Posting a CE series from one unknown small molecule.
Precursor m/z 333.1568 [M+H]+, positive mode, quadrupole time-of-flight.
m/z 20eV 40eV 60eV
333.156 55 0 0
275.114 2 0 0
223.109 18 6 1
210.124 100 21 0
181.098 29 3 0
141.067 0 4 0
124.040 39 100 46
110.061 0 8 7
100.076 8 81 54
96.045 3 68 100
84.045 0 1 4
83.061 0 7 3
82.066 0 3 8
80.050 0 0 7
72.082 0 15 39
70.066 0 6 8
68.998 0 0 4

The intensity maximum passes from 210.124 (C10H16N3O2+) at low energy to 96.045 (C5H6NO+) at high energy.
FRAGMENTS: 223.109 C11H15N2O3+; 210.124 C10H16N3O2+; 181.098 C9H13N2O2+; 124.040 C6H6NO2+; 100.076 C5H10NO+; 96.045 C5H6NO+; 72.082 C4H10N+
FORMULA: C16H20N4O4
SMILES: o1nc(C2CC2)nc1C1CN(C(=O)Cc2cc(C)on2)CC(C)O1
